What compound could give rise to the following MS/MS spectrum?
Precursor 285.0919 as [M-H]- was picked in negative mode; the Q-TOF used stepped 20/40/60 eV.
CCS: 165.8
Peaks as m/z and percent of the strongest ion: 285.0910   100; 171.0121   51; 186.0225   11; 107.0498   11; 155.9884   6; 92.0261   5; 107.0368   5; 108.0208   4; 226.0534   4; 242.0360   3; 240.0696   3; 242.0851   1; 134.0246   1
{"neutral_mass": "286.0987", "precursor_ion": "C12H17N2O4S-", "formula": "C12H18N2O4S", "groups": "amide, methoxy, sulfonamide, benzene ring", "smiles": "O(C)c1ccc(S(=O)(=O)NC(C(N)=O)C(C)C)cc1"}
